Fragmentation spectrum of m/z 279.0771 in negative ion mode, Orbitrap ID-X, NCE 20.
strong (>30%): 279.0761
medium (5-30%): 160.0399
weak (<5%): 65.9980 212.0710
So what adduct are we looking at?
[M-H]-
Anyone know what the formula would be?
C16H12N2O3
Give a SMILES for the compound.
c1cccc(NC(=O)C(C#N)=Cc2ccc(O)c(O)c2)c1
